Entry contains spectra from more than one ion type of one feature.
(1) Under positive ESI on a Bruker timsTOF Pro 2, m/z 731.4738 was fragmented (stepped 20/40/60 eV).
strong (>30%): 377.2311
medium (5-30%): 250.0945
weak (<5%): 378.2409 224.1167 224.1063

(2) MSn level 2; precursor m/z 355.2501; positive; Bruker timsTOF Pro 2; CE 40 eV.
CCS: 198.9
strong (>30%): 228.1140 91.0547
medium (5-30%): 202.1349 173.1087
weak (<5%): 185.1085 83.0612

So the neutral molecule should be 354.2423 from 731.4738 as [2M+Na]+; 354.2428 from 355.2501 as [M+H]+.
formula	C21H30N4O
fragments	from the [M+H]+ precursor, 228.1140 C13H14N3O+; 202.1349 C12H16N3+; 173.1087 C11H13N2+; 91.0547 C7H7+; 83.0612 C4H7N2+
smiles	n1ccn(Cc2ccccc2)c1CCNC(=O)NC1CCC(CC)CC1
